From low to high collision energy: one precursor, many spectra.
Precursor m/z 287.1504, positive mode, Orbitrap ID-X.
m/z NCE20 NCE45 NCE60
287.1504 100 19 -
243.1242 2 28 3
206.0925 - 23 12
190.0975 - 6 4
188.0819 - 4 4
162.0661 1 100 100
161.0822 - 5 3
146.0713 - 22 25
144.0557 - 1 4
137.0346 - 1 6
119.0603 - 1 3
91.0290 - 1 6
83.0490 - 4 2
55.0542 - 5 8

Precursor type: [M+H]+. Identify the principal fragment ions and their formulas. 243.1242 C13H15N4O+; 146.0713 C8H8N3+. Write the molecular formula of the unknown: C15H18N4O2. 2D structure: CC1(c2nc(-c3ccnc(N4CCOCC4)c3)no2)CC1.
